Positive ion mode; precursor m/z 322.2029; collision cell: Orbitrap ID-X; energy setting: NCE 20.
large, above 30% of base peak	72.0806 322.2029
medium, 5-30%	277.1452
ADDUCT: [M+H]+
CANDIDATE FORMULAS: C19H23N5 (+0.9 ppm), C11H24F5N5 (+1.4 ppm), C11H27N7O2S (+2.9 ppm), C18H28ClN3 (-4.8 ppm); 7 CHNOPSFCl formulas within 5 ppm
FORMULA: C19H23N5
FRAGMENTS: 277.1452 C17H17N4+; 72.0806 C4H10N+
SMILES: C(C)(C)c1cc(NCCN(C)C)n2c(nc3ccccc32)c1C#N
